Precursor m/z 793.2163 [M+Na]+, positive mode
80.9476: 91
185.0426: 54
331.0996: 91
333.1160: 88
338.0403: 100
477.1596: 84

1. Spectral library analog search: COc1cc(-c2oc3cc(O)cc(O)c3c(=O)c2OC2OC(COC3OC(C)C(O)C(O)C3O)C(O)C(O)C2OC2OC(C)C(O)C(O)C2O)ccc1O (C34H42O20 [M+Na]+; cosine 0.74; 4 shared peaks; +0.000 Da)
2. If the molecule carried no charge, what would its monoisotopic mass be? 770.2269
3. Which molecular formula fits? C34H42O20
4. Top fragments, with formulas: 338.0403 C16H11NaO7+; 333.1160 C12H22NaO9+; 331.0996 C12H20NaO9+; 185.0426 C6H10NaO5+
5. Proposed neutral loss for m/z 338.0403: C18H31O13
6. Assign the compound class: Phenylpropanoids and polyketides > Flavonoids > Flavonoid glycosides
7. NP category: Shikimates and Phenylpropanoids > Flavonoids > Flavonols
8. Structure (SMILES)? COc1cc(O)c2c(=O)c(OC3OC(COC4OC(C)C(O)C(OC5OC(C)C(O)C(O)C5O)C4O)C(O)C(O)C3O)c(-c3ccc(O)c(O)c3)oc2c1
9. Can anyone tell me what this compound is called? Xanthorhamnin
10. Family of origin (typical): Rhamnaceae
11. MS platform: Orbitrap ID-X
12. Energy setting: NCE 45%
